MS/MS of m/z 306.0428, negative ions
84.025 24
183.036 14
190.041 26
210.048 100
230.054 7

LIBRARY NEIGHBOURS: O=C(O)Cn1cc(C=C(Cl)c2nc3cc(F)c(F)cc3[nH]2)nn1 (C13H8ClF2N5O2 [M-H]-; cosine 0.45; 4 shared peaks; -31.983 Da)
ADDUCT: [M+Cl]-
FORMULA: C12H9F4N3
FRAGMENTS: 230.054 C12H6F2N3-; 210.048 C12H5FN3-; 183.036 C11H4FN2-; 84.025 C4H3FN-
SMILES: Fc1ccc2ncnc(NC3CC3C(F)(F)F)c2c1
NAME: 6-fluoro-N-[(1R,2R)-2-(trifluoromethyl)cyclopropyl]quinazolin-4-amine
INSTRUMENT: Orbitrap ID-X
COLLISION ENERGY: 60% (normalized)
